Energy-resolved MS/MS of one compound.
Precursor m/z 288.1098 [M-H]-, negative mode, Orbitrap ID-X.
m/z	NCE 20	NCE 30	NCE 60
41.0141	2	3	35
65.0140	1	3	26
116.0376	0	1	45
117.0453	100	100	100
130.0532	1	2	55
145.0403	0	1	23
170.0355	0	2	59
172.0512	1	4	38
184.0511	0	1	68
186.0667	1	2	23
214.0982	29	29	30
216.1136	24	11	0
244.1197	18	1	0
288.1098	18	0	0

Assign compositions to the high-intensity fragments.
244.1197 C12H14N5O-
Proposed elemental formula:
C13H15N5O3
Putative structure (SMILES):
CCCN(CC(=O)O)C(=O)c1ccc(-n2cnnn2)cc1
